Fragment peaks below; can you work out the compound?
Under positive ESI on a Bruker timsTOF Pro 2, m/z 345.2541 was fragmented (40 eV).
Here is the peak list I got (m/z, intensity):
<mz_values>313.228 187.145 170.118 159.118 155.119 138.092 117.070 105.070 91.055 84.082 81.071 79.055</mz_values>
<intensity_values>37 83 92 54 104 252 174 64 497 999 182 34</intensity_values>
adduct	[M+H]+
formula	C21H32N2O2
smiles	COCCC(=O)N1CCC(NC2CCC(C)(c3ccccc3)C2)CC1
name	3-methoxy-1-{4-[(3-methyl-3-phenylcyclopentyl)amino]piperidin-1-yl}propan-1-one
